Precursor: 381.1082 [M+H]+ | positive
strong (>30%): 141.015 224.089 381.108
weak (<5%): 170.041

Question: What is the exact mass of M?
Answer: 380.1006
Question: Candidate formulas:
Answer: C18H18F2N2O3S (+0.8 ppm), C11H24ClF2N4O2PS (-1.3 ppm), C15H17ClN6O4 (+2.5 ppm), C14H25N2O4PS2 (+4.2 ppm), C24H16N2OS (+6.8 ppm); 162 CHNOPSFCl formulas within 10 ppm
Question: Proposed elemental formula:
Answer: C18H18F2N2O3S
Question: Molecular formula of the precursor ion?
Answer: C18H19F2N2O3S+
Question: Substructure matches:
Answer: amide, sulfonamide, benzene ring, piperidine, aryl fluoride
Question: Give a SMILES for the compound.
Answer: O=C(c1ccc(F)cc1F)N1CCC(NS(=O)(=O)c2ccccc2)CC1
Question: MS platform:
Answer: Bruker timsTOF Pro 2
Question: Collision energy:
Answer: 20 eV
Question: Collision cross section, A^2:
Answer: 182.1
